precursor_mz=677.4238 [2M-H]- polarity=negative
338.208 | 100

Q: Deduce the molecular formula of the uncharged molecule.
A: C17H29N3O4
Q: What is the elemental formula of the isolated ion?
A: C34H57N6O8-
Q: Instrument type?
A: Bruker timsTOF Pro 2
Q: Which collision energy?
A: 20 eV
Q: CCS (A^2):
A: 273.8
